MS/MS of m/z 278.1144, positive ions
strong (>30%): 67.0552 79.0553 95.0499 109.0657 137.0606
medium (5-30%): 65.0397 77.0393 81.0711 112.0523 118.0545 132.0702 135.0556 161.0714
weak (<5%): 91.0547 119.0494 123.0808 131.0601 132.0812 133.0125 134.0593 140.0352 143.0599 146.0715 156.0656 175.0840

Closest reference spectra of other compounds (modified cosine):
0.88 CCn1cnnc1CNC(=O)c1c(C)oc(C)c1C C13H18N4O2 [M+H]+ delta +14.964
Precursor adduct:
[M+H]+
Formula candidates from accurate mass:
C13H15N3O4 (+3.1 ppm), C7H17F2N3O6 (-5.1 ppm), C10H19ClF3NO2 (+5.3 ppm), C8H16ClN7O2 (+6.2 ppm); 22 CHNOPSFCl formulas within 10 ppm
Formula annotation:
C13H15N3O4
Predicted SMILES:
n1cc(NC(=O)c2c(C)oc(C)c2C)cn1CC(=O)O
Instrument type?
Bruker timsTOF Pro 2
Which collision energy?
60 eV
Collision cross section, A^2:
165.1
